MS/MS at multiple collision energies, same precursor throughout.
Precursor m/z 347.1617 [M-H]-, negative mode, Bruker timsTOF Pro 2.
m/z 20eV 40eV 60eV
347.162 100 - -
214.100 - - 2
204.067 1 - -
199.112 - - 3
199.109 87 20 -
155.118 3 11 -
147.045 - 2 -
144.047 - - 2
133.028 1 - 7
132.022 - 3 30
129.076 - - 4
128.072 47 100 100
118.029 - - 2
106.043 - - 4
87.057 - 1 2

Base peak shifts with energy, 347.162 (C18H23N2O5-) first, then 128.072 (C6H10NO2-) at the top of the ramp.
1. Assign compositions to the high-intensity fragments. 199.109 C9H15N2O3-, 155.118 C8H15N2O-, 132.022 C8H4O2-, 128.072 C6H10NO2-
2. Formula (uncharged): C18H24N2O5
3. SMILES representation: COc1ccccc1CC(=O)N(C)CC(=O)N1CCC(C(=O)O)CC1
